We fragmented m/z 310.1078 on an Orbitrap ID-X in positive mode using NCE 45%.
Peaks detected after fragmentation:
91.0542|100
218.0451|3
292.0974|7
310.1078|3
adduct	[M+H]+
formula	C18H15NO4
smiles	CN(Cc1ccccc1)c1ccc2cc(C(=O)O)c(=O)oc2c1
name	7ACC2
